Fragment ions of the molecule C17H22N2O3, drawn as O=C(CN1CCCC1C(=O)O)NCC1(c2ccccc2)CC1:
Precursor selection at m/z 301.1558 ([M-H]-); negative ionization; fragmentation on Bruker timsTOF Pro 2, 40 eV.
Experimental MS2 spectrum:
82.0296 4
110.0613 11
112.0408 6
117.0714 18
126.0562 100
127.0881 8
229.1349 11
255.1146 7
255.1505 5
257.1655 52
283.1459 9
301.1524 7
Collision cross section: 175.6
